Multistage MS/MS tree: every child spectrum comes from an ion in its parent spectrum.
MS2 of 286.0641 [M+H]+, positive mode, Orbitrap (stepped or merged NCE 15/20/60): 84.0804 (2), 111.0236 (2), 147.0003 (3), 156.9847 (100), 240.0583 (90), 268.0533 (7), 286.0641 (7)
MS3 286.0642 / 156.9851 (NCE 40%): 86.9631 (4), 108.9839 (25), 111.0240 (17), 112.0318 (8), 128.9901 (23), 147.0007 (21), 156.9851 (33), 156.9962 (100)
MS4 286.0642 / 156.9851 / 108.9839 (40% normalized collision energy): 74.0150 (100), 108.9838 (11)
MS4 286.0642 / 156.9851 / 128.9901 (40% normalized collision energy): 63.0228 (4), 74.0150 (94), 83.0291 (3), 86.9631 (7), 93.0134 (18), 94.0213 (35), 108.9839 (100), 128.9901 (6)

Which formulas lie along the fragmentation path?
C13H14ClFNO3+, minus C6H11NO2 gives C7H3ClFO+, minus CHFO gives C6H2Cl+
C13H14ClFNO3+, minus C6H11NO2 gives C7H3ClFO+, minus CO gives C6H3ClF+
- Assigned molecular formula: C13H13ClFNO3
- Structural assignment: O=C(O)C1(NC(=O)c2cc(Cl)ccc2F)CCCC1
